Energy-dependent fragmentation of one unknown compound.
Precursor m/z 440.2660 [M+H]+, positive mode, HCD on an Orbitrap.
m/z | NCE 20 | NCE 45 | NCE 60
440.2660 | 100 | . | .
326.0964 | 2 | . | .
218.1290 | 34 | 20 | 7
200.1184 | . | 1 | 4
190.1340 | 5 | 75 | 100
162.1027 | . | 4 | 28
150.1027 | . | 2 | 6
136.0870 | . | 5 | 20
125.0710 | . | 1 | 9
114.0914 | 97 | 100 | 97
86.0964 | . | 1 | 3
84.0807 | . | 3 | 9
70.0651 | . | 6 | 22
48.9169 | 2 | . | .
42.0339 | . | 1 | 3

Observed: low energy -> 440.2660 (C24H34N5O3+) base peak; high energy -> 190.1340 (C11H16N3+) base peak.
Formula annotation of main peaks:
218.1290 C12H16N3O+, 190.1340 C11H16N3+, 162.1027 C9H12N3+, 136.0870 C7H10N3+, 114.0914 C6H12NO+, 70.0651 C4H8N+
Which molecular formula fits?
C24H33N5O3
Can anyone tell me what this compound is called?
EiM08-38574
Deduced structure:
Cc1cc(C)nc(N2CCCC(C(=O)Nc3ccccc3OCCN3CCOCC3)C2)n1
